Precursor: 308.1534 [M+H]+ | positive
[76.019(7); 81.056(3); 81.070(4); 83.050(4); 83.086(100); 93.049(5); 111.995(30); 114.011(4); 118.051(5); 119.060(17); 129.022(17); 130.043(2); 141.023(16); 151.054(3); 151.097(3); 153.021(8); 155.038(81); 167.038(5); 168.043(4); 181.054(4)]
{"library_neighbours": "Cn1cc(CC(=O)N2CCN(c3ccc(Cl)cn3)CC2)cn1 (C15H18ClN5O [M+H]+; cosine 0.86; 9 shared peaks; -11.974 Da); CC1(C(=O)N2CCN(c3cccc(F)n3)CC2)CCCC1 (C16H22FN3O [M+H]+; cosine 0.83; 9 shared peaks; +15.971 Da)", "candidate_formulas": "C15H27Cl2NO (-2.8 ppm), C16H22ClN3O (+3.2 ppm), C19H18FN3 (-7.7 ppm), C9H19ClFN9 (+8.2 ppm); 25 CHNOPSFCl formulas within 10 ppm", "formula": "C16H22ClN3O", "fragments": "155.038 C7H8ClN2+, 129.022 C5H6ClN2+, 119.060 C7H7N2+, 111.995 C5H3ClN+, 83.086 C6H11+", "name": "1-(5-chloropyridin-2-yl)-4-(1-ethylcyclobutanecarbonyl)piperazine", "smiles": "CCC1(C(=O)N2CCN(c3ccc(Cl)cn3)CC2)CCC1", "instrument": "Bruker timsTOF Pro 2", "collision_energy": "60 eV", "ccs": "171.4"}
